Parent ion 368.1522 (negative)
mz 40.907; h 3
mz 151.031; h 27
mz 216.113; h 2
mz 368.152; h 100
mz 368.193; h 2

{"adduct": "[M-H]-", "candidate_formulas": "C19H20FN5O2 (-1.7 ppm), C14H20F5N5O (+1.8 ppm), C16H26F3NO3S (+2.5 ppm), C12H25F2N7S2 (+3.7 ppm); 32 CHNOPSFCl formulas within 5 ppm", "formula": "C19H20FN5O2", "precursor_ion": "C19H19FN5O2-", "smiles": "C(=O)(c1n[nH]c2c1CCCC2)N1CCC(Nc2nc3c(F)cccc3o2)C1", "instrument": "Orbitrap ID-X", "collision_energy": "20% (normalized)"}
